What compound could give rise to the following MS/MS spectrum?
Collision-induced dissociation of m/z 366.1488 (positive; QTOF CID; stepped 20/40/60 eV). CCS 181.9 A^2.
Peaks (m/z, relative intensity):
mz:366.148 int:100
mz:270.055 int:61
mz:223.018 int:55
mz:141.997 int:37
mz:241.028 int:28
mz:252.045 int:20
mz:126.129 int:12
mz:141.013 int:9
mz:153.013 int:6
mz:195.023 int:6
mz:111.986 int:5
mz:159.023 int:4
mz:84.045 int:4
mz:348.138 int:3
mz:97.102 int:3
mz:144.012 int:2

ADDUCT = [M+H]+
FRAGMENTS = 270.055 C10H12N3O4S+, 252.045 C10H10N3O3S+, 153.013 C6H5N2OS+, 141.997 C5H4NO2S+, 141.013 C5H5N2OS+, 126.129 C8H16N+, 111.986 C4H2NOS+, 84.045 C4H6NO+
FORMULA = C17H23N3O4S
GROUPS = carboxylic acid; amide; lactam; thiazole
SMILES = O=C(O)c1csc(CNC(=O)C2CC(=O)N(C3CCCCCC3)C2)n1
